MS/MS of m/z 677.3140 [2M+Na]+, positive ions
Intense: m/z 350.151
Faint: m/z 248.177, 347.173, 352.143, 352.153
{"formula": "C15H25N3O3S", "precursor_ion": "C30H50N6NaO6S2+", "instrument": "Bruker timsTOF Pro 2", "collision_energy": "40 eV", "ccs": "248.2"}
